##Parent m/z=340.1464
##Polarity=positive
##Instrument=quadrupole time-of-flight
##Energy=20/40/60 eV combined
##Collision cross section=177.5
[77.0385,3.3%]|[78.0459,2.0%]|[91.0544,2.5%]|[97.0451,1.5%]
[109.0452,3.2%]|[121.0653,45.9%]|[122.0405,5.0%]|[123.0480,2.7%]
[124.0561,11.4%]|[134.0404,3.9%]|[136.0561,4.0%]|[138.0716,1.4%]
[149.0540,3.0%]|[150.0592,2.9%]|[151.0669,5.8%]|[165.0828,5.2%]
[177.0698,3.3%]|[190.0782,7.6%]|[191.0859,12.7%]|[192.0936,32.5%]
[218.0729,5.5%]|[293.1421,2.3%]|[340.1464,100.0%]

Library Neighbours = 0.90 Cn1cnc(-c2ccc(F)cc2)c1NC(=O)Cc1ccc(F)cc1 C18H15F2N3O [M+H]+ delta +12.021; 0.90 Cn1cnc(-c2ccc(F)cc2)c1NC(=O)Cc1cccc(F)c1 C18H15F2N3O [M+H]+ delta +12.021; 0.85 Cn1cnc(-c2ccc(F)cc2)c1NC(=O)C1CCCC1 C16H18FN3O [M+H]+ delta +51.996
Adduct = [M+H]+
Formula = C19H18FN3O2
Fragments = 192.0936 C10H11FN3+; 190.0782 C10H9FN3+; 121.0653 C8H9O+
Rdbe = 12
Smiles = COc1ccc(CC(=O)Nc2c(-c3ccc(F)cc3)ncn2C)cc1
